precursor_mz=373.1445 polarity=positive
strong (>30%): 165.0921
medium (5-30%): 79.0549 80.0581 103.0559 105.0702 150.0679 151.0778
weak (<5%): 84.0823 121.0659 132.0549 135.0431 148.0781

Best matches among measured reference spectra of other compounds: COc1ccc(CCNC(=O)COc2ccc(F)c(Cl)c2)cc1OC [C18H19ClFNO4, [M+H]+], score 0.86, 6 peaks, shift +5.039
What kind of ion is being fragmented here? [M+H]+
Exact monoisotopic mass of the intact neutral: 372.1355
Possible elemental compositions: C12H23F3N6S2 (-1.5 ppm), C11H26Cl2N8S (-1.6 ppm), C16H24N2O6S (+4.6 ppm), C14H21F5N4S (-9.4 ppm); 109 CHNOPSFCl formulas within 10 ppm
Write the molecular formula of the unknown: C16H24N2O6S
The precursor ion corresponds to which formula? C16H25N2O6S+
What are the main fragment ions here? 165.0921 C10H13O2+; 150.0679 C9H10O2+; 135.0431 C8H7O2+; 121.0659 C8H9O+; 105.0702 C8H9+; 84.0823 C5H10N+; 79.0549 C6H7+
Structure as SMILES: COc1ccc(CCNS(=O)(=O)N2CCC(C(=O)O)CC2)c(OC)c1
Chemical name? 1-{[2-(2,4-dimethoxyphenyl)ethyl]sulfamoyl}piperidine-4-carboxylic acid
Instrument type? Bruker timsTOF Pro 2
Which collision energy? 20/40/60 eV combined
CCS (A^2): 260.5
